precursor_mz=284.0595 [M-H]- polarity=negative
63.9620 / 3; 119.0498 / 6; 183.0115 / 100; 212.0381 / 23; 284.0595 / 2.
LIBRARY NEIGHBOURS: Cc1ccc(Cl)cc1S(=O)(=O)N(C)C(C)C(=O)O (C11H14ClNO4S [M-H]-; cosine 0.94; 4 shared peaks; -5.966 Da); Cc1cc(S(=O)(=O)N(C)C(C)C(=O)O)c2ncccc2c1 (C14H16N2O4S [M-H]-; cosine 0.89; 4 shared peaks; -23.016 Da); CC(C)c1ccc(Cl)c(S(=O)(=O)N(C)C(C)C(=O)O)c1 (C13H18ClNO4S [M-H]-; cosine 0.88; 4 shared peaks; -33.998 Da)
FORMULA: C12H15NO5S
FRAGMENTS: 212.0381 C9H10NO3S-; 183.0115 C8H7O3S-; 119.0498 C8H7O-
GROUPS: carboxylic acid, sulfonamide, benzene ring
SMILES: CC(C(=O)O)N(C)S(=O)(=O)c1ccc2c(c1)CCO2
NAME: 2-(N-methyl-2,3-dihydro-1-benzofuran-5-sulfonamido)propanoic acid
INSTRUMENT: Orbitrap ID-X
COLLISION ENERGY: NCE 30%
